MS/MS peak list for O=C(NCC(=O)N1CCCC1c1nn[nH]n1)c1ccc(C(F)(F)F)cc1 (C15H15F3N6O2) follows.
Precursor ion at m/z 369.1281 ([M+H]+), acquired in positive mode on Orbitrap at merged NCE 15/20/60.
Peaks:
| mass/charge | I | ion |
| :--- | :--- | :--- |
| 70.065 | 0.386 | C4H8N+ |
| 71.035 | 0.055 | CH3N4+ |
| 82.065 | 0.024 | C5H8N+ |
| 83.060 | 0.116 | C4H7N2+ |
| 112.087 | 0.022 |  |
| 140.093 | 1.000 | C5H10N5+ |
| 145.026 | 0.023 |  |
| 173.021 | 0.436 | C8H4F3O+ |
| 202.047 | 0.031 | C9H7F3NO+ |
| 230.042 | 0.046 | C10H7F3NO2+ |
| 369.128 | 0.021 | C15H16F3N6O2+ |
